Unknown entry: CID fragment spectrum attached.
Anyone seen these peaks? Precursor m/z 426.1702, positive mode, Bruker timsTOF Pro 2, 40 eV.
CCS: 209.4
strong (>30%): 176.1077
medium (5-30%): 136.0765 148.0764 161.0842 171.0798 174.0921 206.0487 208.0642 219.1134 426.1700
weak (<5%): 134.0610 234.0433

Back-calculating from [M+H]+, 426.1702 - 1.0073 yields a neutral mass of 425.1629 Da.
158 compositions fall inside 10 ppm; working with C22H24ClN5O2 (+2.5 ppm; RDBE 13).
MS2 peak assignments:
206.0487 C10H9ClN3+, loss of C12H16N2O2
176.1077 C11H14NO+, loss of C11H11ClN4O
174.0921 C11H12NO+, loss of C11H13ClN4O
148.0764 C9H10NO+, loss of C13H15ClN4O
136.0765 C8H10NO+, loss of C14H15ClN4O
Top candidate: 3-chloro-6-(3,5-dimethyl-1H-pyrazol-1-yl)-N-[1-(3-methoxyphenyl)pyrrolidin-3-yl]pyridine-2-carboxamide, C22H24ClN5O2, SMILES COc1cccc(N2CCC(NC(=O)c3nc(-n4nc(C)cc4C)ccc3Cl)C2)c1
